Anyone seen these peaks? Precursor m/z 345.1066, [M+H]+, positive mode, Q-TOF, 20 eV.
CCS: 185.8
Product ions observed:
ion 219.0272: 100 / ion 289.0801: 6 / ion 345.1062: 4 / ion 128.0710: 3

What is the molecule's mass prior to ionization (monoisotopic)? 344.0984. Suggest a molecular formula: C15H15F3N2O4. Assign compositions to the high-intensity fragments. 289.0801 C12H12F3N2O3+; 219.0272 C9H6F3O3+. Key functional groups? amide; phenol; benzene ring; trifluoromethyl. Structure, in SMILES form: CCc1onc(C)c1NC(=O)c1cc(O)cc(OCC(F)(F)F)c1. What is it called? N-(5-ethyl-3-methyl-1,2-oxazol-4-yl)-3-hydroxy-5-(2,2,2-trifluoroethoxy)benzamide.
